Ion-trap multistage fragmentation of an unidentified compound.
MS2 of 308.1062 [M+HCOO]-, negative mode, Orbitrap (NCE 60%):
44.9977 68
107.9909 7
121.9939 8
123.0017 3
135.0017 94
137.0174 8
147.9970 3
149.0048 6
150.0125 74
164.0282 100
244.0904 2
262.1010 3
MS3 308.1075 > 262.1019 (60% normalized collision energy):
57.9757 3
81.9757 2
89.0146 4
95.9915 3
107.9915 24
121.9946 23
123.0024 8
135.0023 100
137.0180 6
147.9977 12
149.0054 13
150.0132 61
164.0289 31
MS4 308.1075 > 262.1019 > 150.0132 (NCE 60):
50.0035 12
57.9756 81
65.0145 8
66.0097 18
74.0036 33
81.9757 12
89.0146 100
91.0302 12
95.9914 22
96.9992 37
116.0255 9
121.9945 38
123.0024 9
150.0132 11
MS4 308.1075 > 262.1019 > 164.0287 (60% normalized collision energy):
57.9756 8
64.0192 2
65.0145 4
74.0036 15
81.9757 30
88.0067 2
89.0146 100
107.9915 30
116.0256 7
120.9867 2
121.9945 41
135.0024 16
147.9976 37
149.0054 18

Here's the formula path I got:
C14H18N3O3S- -(CH2O2)-> C13H16N3OS- -(C7H12O)-> C6H4N3S-
C14H18N3O3S- -(CH2O2)-> C13H16N3OS- -(C6H10O)-> C7H6N3S-
{"formula": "C13H17N3OS", "smiles": "c1(NCC2(O)CCCCC2)ncnc2sccc12"}
